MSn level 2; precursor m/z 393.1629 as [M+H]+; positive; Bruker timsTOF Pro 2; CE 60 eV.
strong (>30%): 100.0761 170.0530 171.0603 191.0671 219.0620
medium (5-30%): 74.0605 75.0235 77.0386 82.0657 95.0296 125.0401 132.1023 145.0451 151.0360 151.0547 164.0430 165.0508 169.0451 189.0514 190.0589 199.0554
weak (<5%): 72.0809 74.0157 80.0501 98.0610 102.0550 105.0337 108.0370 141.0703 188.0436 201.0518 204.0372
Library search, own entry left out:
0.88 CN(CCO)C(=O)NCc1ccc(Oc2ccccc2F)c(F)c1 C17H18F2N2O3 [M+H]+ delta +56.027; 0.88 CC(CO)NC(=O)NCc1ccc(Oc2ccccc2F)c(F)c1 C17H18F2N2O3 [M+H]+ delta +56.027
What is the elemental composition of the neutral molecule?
C20H22F2N2O4
Translate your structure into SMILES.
COCC1CN(C(=O)NCc2ccc(Oc3ccccc3F)c(F)c2)CCO1
